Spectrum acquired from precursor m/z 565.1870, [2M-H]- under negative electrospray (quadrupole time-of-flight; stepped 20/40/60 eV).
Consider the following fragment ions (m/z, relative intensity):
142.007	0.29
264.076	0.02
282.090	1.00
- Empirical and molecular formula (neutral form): C14H18ClNO3
- Deduce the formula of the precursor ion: C28H35Cl2N2O6-
- Detected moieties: amide, phenol, benzene ring, aryl chloride
- SMILES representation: CCC1CC(C(=O)Nc2cc(Cl)ccc2O)CCO1
- Assigned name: N-(5-chloro-2-hydroxyphenyl)-2-ethyloxane-4-carboxamide
